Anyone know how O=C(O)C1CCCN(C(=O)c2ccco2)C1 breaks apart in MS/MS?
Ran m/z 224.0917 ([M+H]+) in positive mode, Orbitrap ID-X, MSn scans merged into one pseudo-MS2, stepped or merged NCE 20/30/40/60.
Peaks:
{"ms2": [[67.0541, 0.046], [94.0651, 0.153], [95.0126, 1.000], [112.0757, 0.036], [138.0550, 0.037], [156.0655, 0.041], [178.0863, 0.108], [206.0812, 0.432], [224.0918, 0.141]]}
